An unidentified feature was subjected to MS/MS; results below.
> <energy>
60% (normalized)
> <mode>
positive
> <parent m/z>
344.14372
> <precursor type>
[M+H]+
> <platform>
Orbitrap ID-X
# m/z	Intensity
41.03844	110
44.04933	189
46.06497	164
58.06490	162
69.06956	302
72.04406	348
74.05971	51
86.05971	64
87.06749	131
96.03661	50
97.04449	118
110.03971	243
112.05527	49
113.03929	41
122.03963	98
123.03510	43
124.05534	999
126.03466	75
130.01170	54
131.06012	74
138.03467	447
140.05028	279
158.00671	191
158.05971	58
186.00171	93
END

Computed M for [M+H]+: 344.14372 - 1.0073 = 343.1364
Even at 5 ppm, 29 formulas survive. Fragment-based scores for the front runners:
C15H22FN3O3S -0.4 ppm, 100%
C13H16F3N7O -1.2 ppm, 92%
C23H18FNO -2.3 ppm, 90%
C10H25N5O4S2 +4.8 ppm, 91%
m/z 158.00671 is explained by C15H22FN3O3S as C6H5FNOS+; no subformula of C13H16F3N7O matches it.
Note: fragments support C15H22FN3O3S best. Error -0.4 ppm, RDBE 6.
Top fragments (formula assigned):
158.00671 C6H5FNOS+, loss of C9H18N2O2
124.05534 C7H7FN+, loss of C8H16N2O3S
110.03971 C6H5FN+, loss of C9H18N2O3S
72.04406 C3H6NO+, loss of C12H17FN2O2S
69.06956 C5H9+, loss of C10H14FN3O3S
46.06497 C2H8N+, loss of C13H15FN2O3S
44.04933 C2H6N+, loss of C13H17FN2O3S
Product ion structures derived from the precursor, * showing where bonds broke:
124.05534 *CNc1ccc(F)cc1*
110.03971 *Nc1ccc(F)cc1*
72.04406 *C(=O)N(C)C
69.06956 *C1CC(C)C1
Record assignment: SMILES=CC1CC(NS(=O)(=O)c2cc(F)ccc2NCC(=O)N(C)C)C1; formula=C15H22FN3O3S
